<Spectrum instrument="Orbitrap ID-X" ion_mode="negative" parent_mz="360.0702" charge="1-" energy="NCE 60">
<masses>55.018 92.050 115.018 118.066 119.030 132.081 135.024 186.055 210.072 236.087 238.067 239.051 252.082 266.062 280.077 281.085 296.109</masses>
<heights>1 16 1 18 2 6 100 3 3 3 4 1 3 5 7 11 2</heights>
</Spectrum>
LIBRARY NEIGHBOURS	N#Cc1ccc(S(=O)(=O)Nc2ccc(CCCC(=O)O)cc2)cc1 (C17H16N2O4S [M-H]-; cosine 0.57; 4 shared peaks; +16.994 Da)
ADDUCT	[M-H]-
FORMULA	C18H16FNO4S
CLASS	Stilbenes
NAME	Polmacoxib
SMILES	O=C1C(c2cccc(F)c2)=C(c2ccc(S(N)(=O)=O)cc2)OC1(C)C
